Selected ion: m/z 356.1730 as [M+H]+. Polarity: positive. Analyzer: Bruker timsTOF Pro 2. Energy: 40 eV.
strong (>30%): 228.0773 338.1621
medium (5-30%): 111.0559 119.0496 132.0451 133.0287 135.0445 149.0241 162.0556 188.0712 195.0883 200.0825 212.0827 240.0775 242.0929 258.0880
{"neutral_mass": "355.1644", "precursor_ion": "C18H22N5O3+", "fragments": "338.1621 C18H20N5O2+; 242.0929 C13H12N3O2+; 228.0773 C12H10N3O2+", "neutral_losses": "H2O (water) to 338.1621", "formula": "C18H21N5O3", "rdbe": "11", "groups": "amide, benzene ring, pyrazole", "smiles": "CNC(=O)Cn1nc(NC(=O)c2cccc(C(=O)NC3CC3)c2)cc1C"}
